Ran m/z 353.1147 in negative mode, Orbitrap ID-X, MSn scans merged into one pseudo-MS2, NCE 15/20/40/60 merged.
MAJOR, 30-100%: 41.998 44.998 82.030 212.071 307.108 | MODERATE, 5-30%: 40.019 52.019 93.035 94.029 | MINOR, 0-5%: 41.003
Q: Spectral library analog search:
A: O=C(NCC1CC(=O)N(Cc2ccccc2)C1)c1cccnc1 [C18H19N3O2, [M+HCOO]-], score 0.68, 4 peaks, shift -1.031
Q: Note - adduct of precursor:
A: [M+HCOO]-
Q: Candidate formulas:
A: C11H22ClN4O2P (-1.3 ppm), C18H16N2O3 (+1.3 ppm), C15H20ClF3O (+3.3 ppm), C17H21ClO3 (-4.6 ppm); 24 CHNOPSFCl formulas within 5 ppm
Q: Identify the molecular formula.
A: C18H16N2O3
Q: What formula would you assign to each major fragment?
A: 212.071 C13H10NO2-, 82.030 C4H4NO-, 41.998 CNO-
Q: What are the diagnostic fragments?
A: 41.998 = cyanate
Q: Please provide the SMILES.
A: Cc1oncc1CNC(=O)c1ccc(Oc2ccccc2)cc1
